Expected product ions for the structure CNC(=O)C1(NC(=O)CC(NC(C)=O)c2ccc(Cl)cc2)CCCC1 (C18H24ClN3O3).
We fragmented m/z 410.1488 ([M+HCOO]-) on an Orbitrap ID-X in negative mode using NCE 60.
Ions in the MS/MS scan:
(41.9981 32) CNO-; (44.9977 15); (58.0293 21) C2H4NO-; (82.0657 3) C5H8N-; (110.0606 2) C6H8NO-; (124.0763 5) C7H10NO-; (125.0157 7) C7H6Cl-; (138.0429 6); (141.1028 37) C7H13N2O-; (147.0922 6) C9H11N2-; (152.0710 3) C8H10NO2-; (165.0106 4) C9H6ClO-; (165.1027 3) C9H13N2O-; (167.0820 100) C8H11N2O2-; (175.0871 9) C10H11N2O-; (180.0214 6) C9H7ClNO-; (246.0686 15) C14H13ClNO-; (275.0712 6); (276.0791 3) C15H15ClNO2-; (305.1055 3) C16H18ClN2O2-
